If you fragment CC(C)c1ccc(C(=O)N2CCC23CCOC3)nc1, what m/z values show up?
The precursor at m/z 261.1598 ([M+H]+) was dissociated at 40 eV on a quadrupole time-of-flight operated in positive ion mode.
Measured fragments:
DOMINANT, 30-100%	120.082
INTERMEDIATE, 5-30%	77.039 / 91.055 / 93.071 / 96.082 / 103.055 / 138.092 / 148.076
MINOR, 0-5%	79.055 / 80.050 / 92.050 / 118.066
